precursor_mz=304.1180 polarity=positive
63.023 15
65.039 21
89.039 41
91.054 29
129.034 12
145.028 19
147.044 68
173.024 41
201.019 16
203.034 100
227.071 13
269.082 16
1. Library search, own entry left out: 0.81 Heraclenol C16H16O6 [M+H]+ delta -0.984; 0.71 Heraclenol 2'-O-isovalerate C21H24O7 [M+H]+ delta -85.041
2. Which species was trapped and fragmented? [M+NH4]+
3. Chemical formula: C16H14O5
4. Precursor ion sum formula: C16H18NO5+
5. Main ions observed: 203.034 C11H7O4+; 173.024 C10H5O3+; 65.039 C5H5+
6. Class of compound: Furanocoumarins
7. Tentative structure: CC1(C)OC1COc1c2occc2cc2ccc(=O)oc12
8. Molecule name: Heraclenin
9. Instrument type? Orbitrap ID-X, MSn scans merged into one pseudo-MS2
10. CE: stepped or merged NCE 20/30/40/60
